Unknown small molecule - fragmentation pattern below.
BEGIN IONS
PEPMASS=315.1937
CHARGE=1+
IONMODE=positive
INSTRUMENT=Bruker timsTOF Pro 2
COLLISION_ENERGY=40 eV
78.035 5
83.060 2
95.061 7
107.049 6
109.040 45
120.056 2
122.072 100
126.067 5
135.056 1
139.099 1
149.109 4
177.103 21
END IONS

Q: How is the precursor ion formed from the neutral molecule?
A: [M+H]+
Q: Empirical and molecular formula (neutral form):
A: C16H22N6O
Q: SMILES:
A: Cc1cc(C(=O)NC2(c3nnc[nH]3)CCC2)nn1C(C)C1CC1
